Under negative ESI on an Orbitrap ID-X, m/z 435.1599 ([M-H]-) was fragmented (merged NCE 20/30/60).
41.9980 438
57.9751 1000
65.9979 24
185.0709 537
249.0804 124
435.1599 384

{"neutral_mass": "436.1681", "formula": "C22H24N6O2S", "precursor_ion": "C22H23N6O2S-", "diagnostic_ions": "41.9980 = cyanate", "smiles": "CC1CCCN(c2nn3c(C(=O)NCCc4c[nH]c5ccccc45)cc(=O)nc3s2)C1"}
